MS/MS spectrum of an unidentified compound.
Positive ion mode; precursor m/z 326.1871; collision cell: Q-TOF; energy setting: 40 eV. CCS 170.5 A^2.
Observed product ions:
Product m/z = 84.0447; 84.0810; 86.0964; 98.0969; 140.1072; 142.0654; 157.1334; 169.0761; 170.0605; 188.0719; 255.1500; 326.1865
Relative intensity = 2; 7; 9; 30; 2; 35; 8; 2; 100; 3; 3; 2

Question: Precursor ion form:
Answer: [M+H]+
Question: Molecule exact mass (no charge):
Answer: 325.1790
Question: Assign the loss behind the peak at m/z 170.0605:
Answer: C8H16N2O
Question: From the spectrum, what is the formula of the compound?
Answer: C19H23N3O2
Question: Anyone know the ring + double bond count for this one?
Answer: 10
Question: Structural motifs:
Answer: amide, lactam, benzene ring, pyridine
Question: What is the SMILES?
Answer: C1CCNC(=O)CCN(C(=O)Cc2ccc3cccnc3c2)CC1
